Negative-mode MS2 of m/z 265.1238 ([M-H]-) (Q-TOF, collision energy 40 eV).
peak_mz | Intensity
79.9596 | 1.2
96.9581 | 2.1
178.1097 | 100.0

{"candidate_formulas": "C11H18N6S (-1.1 ppm), C12H24Cl2N2 (-2.2 ppm), C13H18F4O (+6.4 ppm), C12H20F2O4 (-7.1 ppm), C11H15FN6O (+7.3 ppm); 17 CHNOPSFCl formulas within 10 ppm", "formula": "C11H18N6S", "smiles": "CCc1nsc(NCc2nnc(C(C)C)n2C)n1"}
